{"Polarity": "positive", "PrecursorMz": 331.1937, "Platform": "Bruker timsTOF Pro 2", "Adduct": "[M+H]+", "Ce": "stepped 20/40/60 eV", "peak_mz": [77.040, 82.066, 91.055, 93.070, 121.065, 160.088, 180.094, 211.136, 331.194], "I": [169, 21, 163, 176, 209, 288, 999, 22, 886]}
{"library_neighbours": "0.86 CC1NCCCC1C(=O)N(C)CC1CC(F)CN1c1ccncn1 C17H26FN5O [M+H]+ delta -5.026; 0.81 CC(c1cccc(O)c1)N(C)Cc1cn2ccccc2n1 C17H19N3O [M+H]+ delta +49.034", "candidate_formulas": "C20H27ClN2 (+0.4 ppm), C18H23FN4O (+2.5 ppm), C18H31FS2 (+3.9 ppm); 29 CHNOPSFCl formulas within 10 ppm", "formula": "C18H23FN4O", "fragments": "180.094 C9H11FN3+, 121.065 C8H9O+", "rdbe": "9", "smiles": "CN(Cc1ccc(CO)cc1)CC1CC(F)CN1c1ccncn1", "name": "{4-[({[(2S,4S)-4-fluoro-1-(pyrimidin-4-yl)pyrrolidin-2-yl]methyl}(methyl)amino)methyl]phenyl}methanol"}
